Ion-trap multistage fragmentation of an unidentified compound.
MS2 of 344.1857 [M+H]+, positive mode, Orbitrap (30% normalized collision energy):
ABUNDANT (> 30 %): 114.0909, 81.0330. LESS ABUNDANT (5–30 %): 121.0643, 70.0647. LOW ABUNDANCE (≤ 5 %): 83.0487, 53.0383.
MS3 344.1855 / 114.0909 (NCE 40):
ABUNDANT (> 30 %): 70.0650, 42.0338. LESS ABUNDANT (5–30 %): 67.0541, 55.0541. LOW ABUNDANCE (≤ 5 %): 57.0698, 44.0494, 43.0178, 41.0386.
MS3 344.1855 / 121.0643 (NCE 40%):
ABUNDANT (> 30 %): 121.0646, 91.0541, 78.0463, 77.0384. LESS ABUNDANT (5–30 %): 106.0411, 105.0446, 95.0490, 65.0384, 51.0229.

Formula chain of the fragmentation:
C20H26NO4+, minus C14H14O3 gives C6H12NO+
C20H26NO4+, minus C12H17NO3 gives C8H9O+
- Which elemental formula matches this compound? C20H25NO4
- Can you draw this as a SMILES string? COc1ccc(CCC(=O)N(Cc2ccco2)C2CCOCC2)cc1
